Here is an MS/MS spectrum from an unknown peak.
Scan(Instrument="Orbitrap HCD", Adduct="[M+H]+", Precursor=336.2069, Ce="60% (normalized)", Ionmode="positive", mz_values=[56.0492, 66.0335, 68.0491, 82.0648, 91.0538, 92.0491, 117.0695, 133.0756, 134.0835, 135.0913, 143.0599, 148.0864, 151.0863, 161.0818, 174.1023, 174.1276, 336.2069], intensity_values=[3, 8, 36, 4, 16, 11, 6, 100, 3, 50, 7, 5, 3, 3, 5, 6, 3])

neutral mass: 335.1998
precursor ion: C21H26N3O+
fragments: 135.0913 C8H11N2+; 133.0756 C8H9N2+; 92.0491 C6H6N+; 91.0538 C7H7+; 68.0491 C4H6N+
diagnostic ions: 91.0538 = benzyl/tropylium
formula: C21H25N3O
rdbe: 11
groups: amide; benzene ring; piperidine; pyrimidine
smiles: Cc1cc(C(=O)N2CCC(Cc3ccccc3)CC2)nc(C2CC2)n1
